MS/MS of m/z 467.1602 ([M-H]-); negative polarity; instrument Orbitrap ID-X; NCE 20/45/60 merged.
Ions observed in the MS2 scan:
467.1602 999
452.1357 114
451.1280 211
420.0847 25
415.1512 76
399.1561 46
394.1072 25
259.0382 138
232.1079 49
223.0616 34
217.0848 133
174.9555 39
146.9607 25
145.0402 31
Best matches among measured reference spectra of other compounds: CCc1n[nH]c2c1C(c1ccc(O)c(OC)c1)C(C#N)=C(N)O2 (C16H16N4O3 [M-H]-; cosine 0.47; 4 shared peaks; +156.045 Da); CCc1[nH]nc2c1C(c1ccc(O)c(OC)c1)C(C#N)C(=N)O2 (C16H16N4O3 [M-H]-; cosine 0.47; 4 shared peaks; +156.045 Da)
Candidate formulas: C23H25ClN6O3 (-0.4 ppm), C20H29Cl2F3N4O (+0.9 ppm), C17H35ClF2N2O4S2 (-4.3 ppm); 157 CHNOPSFCl formulas within 5 ppm
State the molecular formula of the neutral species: C23H25ClN6O3
SMILES: CNC(=O)c1ccccc1Nc1nc(Nc2ccc(N3CCOCC3)cc2OC)ncc1Cl
